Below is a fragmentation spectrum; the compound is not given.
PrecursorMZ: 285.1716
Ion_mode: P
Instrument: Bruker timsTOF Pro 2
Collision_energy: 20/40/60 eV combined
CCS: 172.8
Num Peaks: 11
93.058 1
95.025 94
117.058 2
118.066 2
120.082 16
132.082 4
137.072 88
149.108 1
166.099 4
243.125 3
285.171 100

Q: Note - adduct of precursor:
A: [M+H]+
Q: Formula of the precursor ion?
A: C16H21N4O+
Q: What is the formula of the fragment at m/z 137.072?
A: C7H9N2O+
Q: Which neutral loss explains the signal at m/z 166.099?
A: C8H9N
Q: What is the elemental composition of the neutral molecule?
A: C16H20N4O
Q: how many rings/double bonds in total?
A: 9
Q: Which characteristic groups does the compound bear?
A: amide, pyridine, pyrrolidine, pyrazole
Q: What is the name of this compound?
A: 4-{1-[1-(propan-2-yl)-1H-pyrazole-3-carbonyl]pyrrolidin-3-yl}pyridine
Q: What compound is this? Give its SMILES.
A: CC(C)n1ccc(C(=O)N2CCC(c3ccncc3)C2)n1
